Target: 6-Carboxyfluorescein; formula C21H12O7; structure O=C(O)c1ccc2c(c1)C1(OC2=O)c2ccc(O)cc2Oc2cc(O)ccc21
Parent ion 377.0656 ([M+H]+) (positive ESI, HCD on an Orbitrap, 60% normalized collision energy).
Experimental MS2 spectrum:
202.0779 (I=0.07)
203.0855 (I=0.08)
215.0856 (I=0.08)
229.0497 (I=0.06) [C13H9O4+]
231.0806 (I=0.20)
258.0672 (I=0.07) [C18H10O2+]
259.0753 (I=0.14) [C18H11O2+]
271.0754 (I=0.09) [C19H11O2+]
275.0705 (I=0.07) [C18H11O3+]
285.0547 (I=0.05) [C19H9O3+]
286.0627 (I=0.09) [C19H10O3+]
287.0704 (I=0.44) [C19H11O3+]
289.0859 (I=0.11) [C19H13O3+]
303.0655 (I=0.09) [C19H11O4+]
305.0804 (I=0.06) [C19H13O4+]
315.0651 (I=0.17) [C20H11O4+]
331.0598 (I=0.39) [C20H11O5+]
333.0757 (I=0.45) [C20H13O5+]
349.0707 (I=0.06) [C20H13O6+]
377.0653 (I=1.00) [C21H13O7+]
